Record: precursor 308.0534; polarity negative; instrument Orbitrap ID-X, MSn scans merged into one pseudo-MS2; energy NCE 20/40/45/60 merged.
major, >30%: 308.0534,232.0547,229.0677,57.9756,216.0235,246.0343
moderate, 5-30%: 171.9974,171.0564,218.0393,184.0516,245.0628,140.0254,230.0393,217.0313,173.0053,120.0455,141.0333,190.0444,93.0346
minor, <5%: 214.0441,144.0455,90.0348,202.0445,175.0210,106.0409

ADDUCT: [M-H]-
FORMULA: C13H15N3O2S2
PRECURSOR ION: C13H14N3O2S2-
FRAGMENTS: 232.0547 C11H10N3OS-; 229.0677 C12H11N3S-; 216.0235 C10H6N3OS-
SMILES: CSc1ncc(C)c(Nc2ccc(S(C)(=O)=O)cc2)n1
NAME: N-(4-methanesulfonylphenyl)-5-methyl-2-(methylsulfanyl)pyrimidin-4-amine
